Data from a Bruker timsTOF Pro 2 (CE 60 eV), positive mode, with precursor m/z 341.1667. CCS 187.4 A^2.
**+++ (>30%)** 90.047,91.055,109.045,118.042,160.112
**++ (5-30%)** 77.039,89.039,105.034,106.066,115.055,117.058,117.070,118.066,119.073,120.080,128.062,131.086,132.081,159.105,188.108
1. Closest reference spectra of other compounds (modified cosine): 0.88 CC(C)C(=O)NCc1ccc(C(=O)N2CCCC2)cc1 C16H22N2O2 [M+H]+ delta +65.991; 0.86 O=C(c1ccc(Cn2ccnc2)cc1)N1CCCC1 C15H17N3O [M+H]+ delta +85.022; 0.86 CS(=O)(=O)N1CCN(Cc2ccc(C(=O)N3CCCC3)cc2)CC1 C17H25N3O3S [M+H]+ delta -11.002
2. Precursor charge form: [M+H]+
3. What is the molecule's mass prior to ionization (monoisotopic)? 340.1587
4. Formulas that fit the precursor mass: C20H21FN2O2 (+2.1 ppm), C16H30Cl2O3 (+6.5 ppm), C15H30ClO4P (+7.1 ppm), C13H26FN2O5P (+9.1 ppm), C25H21F (-9.7 ppm); 47 CHNOPSFCl formulas within 10 ppm
5. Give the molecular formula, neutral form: C20H21FN2O2
6. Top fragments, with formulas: 160.112 C11H14N+, 118.042 C8H6O+, 109.045 C7H6F+, 91.055 C7H7+, 90.047 C7H6+
7. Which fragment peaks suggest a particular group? 109.045 = fluorobenzyl, 105.034 = benzoyl, 91.055 = benzyl/tropylium
8. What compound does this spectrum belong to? 2-(2-fluorophenyl)-N-{[4-(pyrrolidine-1-carbonyl)phenyl]methyl}acetamide
9. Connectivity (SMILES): O=C(Cc1ccccc1F)NCc1ccc(C(=O)N2CCCC2)cc1
